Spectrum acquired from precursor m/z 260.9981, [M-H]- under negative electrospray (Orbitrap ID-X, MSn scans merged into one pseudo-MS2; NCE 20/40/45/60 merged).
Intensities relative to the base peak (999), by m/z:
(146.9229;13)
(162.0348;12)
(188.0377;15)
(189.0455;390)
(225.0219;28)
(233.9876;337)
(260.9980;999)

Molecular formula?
C13H8Cl2N2
Can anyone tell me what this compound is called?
ANI-7
Any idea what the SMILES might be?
N#CC(=Cc1ccc[nH]1)c1ccc(Cl)c(Cl)c1
